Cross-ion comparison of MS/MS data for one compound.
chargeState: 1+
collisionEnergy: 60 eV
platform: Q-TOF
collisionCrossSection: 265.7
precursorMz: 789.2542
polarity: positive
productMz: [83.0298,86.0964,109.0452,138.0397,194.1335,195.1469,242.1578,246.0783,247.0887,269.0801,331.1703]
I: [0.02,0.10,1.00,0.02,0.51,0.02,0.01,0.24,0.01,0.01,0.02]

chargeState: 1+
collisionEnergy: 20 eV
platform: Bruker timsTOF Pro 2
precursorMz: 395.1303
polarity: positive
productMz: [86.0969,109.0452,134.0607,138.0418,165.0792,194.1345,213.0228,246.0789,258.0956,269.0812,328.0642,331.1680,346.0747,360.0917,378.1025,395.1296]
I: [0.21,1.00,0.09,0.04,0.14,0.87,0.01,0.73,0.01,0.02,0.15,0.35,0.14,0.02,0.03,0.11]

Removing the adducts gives 394.1235 from 789.2542 as [2M+H]+, 394.1230 from 395.1303 as [M+H]+.
formula: C16H19FN6O3S
fragments: from the [2M+H]+ precursor, 109.0452 C7H6F+, 86.0964 C5H12N+
smiles: CC(C)CC(NS(=O)(=O)Cc1ccccc1F)c1nc(-c2nnc[nH]2)no1
